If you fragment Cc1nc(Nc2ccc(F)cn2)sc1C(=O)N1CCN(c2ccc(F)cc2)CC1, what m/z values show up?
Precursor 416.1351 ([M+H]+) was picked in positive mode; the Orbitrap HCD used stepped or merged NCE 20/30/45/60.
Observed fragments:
236.0288 100 C10H7FN3OS+
416.1352 53 C20H20F2N5OS+
208.0338 42 C9H7FN3S+
155.0071 10
44.9793 7
86.0057 5
76.0214 2
